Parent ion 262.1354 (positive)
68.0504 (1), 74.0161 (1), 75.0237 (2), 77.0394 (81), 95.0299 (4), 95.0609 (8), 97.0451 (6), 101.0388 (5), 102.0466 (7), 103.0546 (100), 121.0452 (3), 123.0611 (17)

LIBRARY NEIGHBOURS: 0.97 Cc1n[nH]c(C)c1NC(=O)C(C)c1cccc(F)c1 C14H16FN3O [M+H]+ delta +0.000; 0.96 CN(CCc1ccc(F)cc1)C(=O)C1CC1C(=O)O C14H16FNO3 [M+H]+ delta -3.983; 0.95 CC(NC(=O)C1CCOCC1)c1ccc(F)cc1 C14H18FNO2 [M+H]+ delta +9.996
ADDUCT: [M+H]+
NEUTRAL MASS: 261.1277
CANDIDATE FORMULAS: C14H16FN3O (+1.5 ppm), C17H15N3 (+5.8 ppm), C9H16F5N3 (+6.5 ppm); 12 CHNOPSFCl formulas within 10 ppm
FORMULA: C14H16FN3O
FRAGMENTS: 123.0611 C8H8F+, 103.0546 C8H7+, 101.0388 C8H5+, 97.0451 C6H6F+, 95.0609 C5H7N2+
GROUPS: amide; benzene ring; pyrazole; aryl fluoride
SMILES: c1(C)[nH]nc(C)c1NC(=O)C(C)c1ccccc1F
NAME: N-(3,5-dimethyl-1H-pyrazol-4-yl)-2-(2-fluorophenyl)propanamide
INSTRUMENT: Bruker timsTOF Pro 2
COLLISION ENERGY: 60 eV
CCS: 163.9
